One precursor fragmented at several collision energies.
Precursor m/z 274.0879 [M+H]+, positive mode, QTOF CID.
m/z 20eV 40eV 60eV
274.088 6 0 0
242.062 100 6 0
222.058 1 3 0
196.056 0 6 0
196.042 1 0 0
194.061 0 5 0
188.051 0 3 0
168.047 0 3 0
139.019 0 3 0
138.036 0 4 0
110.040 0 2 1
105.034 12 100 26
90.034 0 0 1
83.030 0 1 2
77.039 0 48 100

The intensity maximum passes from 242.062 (C14H9FNO2+) at low energy to 77.039 (C6H5+) at high energy.
Q: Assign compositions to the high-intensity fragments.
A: 242.062 C14H9FNO2+, 105.034 C7H5O+, 77.039 C6H5+
Q: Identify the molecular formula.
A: C15H12FNO3
Q: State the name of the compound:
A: methyl 3-benzamido-4-fluorobenzoate
Q: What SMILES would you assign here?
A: COC(=O)c1ccc(F)c(NC(=O)c2ccccc2)c1
